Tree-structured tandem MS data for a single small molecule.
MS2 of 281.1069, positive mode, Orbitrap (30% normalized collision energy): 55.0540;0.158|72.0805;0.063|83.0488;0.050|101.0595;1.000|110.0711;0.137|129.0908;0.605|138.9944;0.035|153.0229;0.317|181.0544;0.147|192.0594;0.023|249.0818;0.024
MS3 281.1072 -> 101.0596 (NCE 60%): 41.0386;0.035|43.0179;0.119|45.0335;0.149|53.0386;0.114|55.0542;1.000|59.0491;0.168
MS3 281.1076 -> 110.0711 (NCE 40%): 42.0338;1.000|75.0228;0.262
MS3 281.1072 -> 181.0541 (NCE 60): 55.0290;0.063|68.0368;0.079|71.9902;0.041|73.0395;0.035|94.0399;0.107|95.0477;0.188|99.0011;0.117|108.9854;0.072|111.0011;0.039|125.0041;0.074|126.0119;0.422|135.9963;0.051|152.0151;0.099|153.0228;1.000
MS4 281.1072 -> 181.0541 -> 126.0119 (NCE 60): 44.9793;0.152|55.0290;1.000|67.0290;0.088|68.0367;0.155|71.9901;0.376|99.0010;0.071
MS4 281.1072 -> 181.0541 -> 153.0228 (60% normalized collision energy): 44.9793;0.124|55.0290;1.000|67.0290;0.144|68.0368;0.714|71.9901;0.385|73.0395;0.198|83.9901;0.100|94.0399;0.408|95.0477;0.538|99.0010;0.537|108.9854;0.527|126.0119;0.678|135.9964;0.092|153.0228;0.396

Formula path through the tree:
C12H17N4O2S+ -(C7H8N4S)-> C5H9O2+
C12H17N4O2S+ -(C5H8O2)-> C7H9N4S+ -(C3H5N)-> C4H4N3S+
C12H17N4O2S+ -(C5H8O2)-> C7H9N4S+ -(C2H4)-> C5H5N4S+
- What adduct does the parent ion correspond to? [M+H]+
- Provide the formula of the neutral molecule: C12H16N4O2S
- Structure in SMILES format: CCOC(=O)CCC(C)Sc1nc2ncncc2[nH]1
- Exam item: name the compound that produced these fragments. ethyl 4-(7H-purin-8-ylsulfanyl)pentanoate
